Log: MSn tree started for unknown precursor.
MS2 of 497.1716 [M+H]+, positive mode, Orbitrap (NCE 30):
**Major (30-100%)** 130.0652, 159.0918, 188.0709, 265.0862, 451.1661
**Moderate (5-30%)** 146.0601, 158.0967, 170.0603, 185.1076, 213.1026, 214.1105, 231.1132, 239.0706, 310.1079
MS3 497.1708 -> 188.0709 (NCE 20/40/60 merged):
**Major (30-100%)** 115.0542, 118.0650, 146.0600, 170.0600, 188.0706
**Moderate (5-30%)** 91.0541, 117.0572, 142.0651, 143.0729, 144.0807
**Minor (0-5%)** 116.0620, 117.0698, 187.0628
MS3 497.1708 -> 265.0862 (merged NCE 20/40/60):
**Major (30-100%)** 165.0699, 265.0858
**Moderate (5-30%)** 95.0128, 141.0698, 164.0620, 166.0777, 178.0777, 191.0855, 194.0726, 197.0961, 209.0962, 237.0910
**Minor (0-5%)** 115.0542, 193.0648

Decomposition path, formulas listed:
C29H25N2O6+ -(C18H15NO4)-> C11H10NO2+
C29H25N2O6+ -(C12H12N2O3)-> C17H13O3+
Formula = C29H24N2O6
Smiles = CC(Oc1ccc2c(-c3ccccc3)cc(=O)oc2c1)C(=O)NC(Cc1c[nH]c2ccccc12)C(=O)O
Name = EiM07-19711
